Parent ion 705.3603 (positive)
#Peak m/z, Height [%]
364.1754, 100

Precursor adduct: [2M+Na]+. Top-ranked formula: C18H23N5O2. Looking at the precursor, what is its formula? C36H46N10NaO4+. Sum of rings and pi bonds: 10. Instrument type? Bruker timsTOF Pro 2. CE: 60 eV. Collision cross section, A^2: 272.2.
